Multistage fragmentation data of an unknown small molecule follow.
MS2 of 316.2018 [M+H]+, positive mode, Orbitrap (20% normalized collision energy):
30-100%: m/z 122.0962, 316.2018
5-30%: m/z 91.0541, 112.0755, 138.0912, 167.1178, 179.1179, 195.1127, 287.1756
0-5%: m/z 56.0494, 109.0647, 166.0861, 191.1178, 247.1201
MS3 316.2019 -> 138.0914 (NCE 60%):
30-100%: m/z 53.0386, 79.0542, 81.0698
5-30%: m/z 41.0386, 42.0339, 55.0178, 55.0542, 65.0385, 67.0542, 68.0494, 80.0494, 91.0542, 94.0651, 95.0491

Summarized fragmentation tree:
C18H26N3O2+ -(C10H14N2O)-> C8H12NO+
FORMULA	C18H25N3O2
SMILES	CN(Cc1ccccc1)C(=O)CNC(=O)C1CC12CCNCC2
